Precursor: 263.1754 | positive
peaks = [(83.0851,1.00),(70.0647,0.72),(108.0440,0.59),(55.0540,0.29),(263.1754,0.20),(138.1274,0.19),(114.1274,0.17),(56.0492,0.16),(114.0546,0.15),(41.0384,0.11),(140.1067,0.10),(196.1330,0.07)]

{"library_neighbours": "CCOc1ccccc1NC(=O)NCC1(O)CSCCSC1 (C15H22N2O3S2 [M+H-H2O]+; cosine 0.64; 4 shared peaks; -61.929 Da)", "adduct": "[M+H]+", "neutral_mass": "262.1681", "candidate_formulas": "C15H22N2O2 (0.0 ppm), C8H22N8S (-2.6 ppm), C10H23ClN6 (+3.2 ppm), C12H23FN2O3 (-4.4 ppm)", "formula": "C15H22N2O2", "rdbe": "6", "smiles": "CN(CC1CCCC1)C(=O)Cc1cc(C2CC2)no1", "instrument": "Orbitrap ID-X", "collision_energy": "30% (normalized)"}
